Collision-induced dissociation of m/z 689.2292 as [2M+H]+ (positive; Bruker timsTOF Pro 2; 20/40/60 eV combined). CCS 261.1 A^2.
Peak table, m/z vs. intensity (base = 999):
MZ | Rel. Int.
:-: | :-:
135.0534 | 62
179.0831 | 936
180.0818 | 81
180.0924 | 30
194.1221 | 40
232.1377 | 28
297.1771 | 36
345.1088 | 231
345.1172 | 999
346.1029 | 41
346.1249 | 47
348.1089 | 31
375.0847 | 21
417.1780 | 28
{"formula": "C14H15F3N4O3", "precursor_ion": "C28H31F6N8O6+", "fragments": "345.1172 C14H16F3N4O3+", "smiles": "CC1Cc2c(C(=O)NCc3cc(C(F)(F)F)no3)n[nH]c2C(C)O1"}
